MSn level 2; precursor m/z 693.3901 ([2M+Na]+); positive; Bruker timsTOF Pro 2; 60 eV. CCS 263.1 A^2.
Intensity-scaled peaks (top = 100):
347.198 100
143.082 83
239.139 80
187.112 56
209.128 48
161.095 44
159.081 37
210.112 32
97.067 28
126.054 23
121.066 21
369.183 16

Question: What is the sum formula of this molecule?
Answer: C18H26FN3O2
Question: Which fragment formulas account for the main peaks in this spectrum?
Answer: 209.128 C11H17N2O2+; 187.112 C13H15O+
Question: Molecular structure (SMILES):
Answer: CN1CCN(C2CCN(CCCOc3ccc(F)cc3)CC2)C1=O
Question: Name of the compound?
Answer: 1-{1-[3-(4-fluorophenoxy)propyl]piperidin-4-yl}-3-methylimidazolidin-2-one
